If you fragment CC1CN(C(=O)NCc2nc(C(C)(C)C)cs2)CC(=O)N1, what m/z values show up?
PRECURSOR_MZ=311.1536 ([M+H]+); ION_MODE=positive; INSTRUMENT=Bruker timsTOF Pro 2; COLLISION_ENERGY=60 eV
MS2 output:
abundant | 99.027, 113.043, 154.069 [C8H12NS+]
less abundant | 70.066 [C4H8N+], 77.039, 79.054, 81.070, 85.011, 91.055, 93.071, 101.023, 108.081, 127.058, 139.046 [C7H9NS+]
low abundance | 115.039 [C3H5N3O2+], 121.089
